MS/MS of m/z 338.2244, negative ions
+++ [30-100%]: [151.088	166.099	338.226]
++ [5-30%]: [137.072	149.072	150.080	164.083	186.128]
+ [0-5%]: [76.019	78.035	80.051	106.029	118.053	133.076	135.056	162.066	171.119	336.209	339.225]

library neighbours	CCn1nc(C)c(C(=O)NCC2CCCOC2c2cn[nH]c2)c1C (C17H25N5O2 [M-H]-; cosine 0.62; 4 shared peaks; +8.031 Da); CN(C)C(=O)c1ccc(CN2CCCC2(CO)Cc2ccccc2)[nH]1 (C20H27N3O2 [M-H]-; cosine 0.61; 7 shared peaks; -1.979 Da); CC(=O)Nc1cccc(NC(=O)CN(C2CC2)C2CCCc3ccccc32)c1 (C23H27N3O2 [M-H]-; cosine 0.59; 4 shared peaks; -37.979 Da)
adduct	[M-H]-
formula	C21H29N3O
fragments	166.099 C8H12N3O-; 164.083 C8H10N3O-; 151.088 C8H11N2O-
smiles	CN(C)C(=O)c1ccc(CNC2CC(C)(C)CCc3ccccc32)[nH]1
instrument	Bruker timsTOF Pro 2
collision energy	40 eV
ccs	187.8
